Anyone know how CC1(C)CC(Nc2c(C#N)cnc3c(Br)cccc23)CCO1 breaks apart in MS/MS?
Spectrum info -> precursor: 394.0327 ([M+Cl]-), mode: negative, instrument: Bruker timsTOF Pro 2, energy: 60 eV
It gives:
245.966 100 C10H5BrN3-
78.917 32 Br-
244.963 26
167.048 17
90.010 15
166.041 13 C10H4N3-
359.065 13 C17H18BrN3O-
312.017 11
326.031 11
313.996 10
357.944 2
CCS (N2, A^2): 185.5
